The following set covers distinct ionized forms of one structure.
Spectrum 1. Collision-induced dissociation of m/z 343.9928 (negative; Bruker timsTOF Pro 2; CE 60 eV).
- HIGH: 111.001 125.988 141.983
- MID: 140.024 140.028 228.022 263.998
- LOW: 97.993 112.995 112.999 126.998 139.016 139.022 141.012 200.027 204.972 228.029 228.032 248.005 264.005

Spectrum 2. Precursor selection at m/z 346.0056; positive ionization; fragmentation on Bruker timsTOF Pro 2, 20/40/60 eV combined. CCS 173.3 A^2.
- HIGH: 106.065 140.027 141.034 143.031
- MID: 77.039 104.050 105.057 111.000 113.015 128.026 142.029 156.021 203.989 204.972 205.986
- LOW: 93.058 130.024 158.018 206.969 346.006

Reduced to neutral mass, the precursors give 345.0001 from 343.9928 as [M-H]-; 344.9983 from 346.0056 as [M+H]+.
Formula: C14H13Cl2NO3S
Fragments: from the [M+H]+ precursor, 203.989 C7H7ClNO2S+; 140.027 C7H7ClN+; 128.026 C6H7ClN+; 106.065 C7H8N+; 77.039 C6H5+
Smiles: COc1ccc(Cl)cc1S(=O)(=O)Nc1cccc(Cl)c1C
